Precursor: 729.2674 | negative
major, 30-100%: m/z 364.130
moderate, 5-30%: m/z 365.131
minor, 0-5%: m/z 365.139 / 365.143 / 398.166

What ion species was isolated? [2M-H]-
What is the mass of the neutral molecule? 365.1376
What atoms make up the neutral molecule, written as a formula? C20H19N3O4
Top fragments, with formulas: 364.130 C20H18N3O4-
MS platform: Bruker timsTOF Pro 2
CE: 20 eV
Collision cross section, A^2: 259.1
